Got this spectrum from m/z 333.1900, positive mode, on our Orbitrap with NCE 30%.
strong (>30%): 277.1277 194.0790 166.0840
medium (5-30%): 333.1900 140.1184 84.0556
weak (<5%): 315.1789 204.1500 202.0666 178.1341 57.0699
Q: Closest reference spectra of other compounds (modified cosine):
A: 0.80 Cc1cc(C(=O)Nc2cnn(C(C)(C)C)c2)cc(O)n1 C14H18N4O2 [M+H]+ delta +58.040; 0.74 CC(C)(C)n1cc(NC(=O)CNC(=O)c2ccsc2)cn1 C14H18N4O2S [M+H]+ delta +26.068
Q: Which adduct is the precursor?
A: [M+H]+
Q: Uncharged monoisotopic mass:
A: 332.1824
Q: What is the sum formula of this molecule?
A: C15H23F3N4O
Q: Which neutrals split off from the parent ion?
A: C4H8 (butene) to 277.1277
Q: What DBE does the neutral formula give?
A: 5
Q: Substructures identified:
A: amide, tertiary amine, piperidine, pyrazole, trifluoromethyl
Q: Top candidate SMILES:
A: CC(C)(C)n1cc(NC(=O)C2CCCN(CC(F)(F)F)C2)cn1
